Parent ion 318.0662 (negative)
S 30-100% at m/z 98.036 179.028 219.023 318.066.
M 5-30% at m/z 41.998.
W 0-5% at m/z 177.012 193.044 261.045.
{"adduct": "[M-H]-", "candidate_formulas": "C13H13N5O3S (-1.4 ppm), C11H7F2N9O (-2.1 ppm), C7H16Cl2FN7O2 (+2.6 ppm); 31 CHNOPSFCl formulas within 5 ppm", "formula": "C13H13N5O3S", "fragments": "219.023 C10H7N2O2S-, 193.044 C9H9N2OS-, 179.028 C8H7N2OS-, 98.036 C3H4N3O-, 41.998 CNO-", "diagnostic_ions": "41.998 = cyanate", "smiles": "Cc1noc(NC(=O)Cn2cnc3sc(C)c(C)c3c2=O)n1", "instrument": "Orbitrap ID-X", "collision_energy": "merged NCE 20/30/60"}
